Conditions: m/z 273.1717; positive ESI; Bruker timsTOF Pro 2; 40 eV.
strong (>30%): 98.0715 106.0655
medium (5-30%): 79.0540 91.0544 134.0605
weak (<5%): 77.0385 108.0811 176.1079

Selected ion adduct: [M+H]+
What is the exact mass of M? 272.1637
Fragment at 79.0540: C6H7+
Mass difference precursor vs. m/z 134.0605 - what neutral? C7H13N3
Notable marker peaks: 77.0385 = phenyl
From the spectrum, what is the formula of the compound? C15H20N4O
Rings/DBs: 8
What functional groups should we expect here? amide; benzene ring
Compound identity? 3-(3,5-dimethyl-1H-1,2,4-triazol-1-yl)-N-(4-methylphenyl)butanamide
Give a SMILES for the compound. Cc1ccc(NC(=O)CC(C)n2nc(C)nc2C)cc1
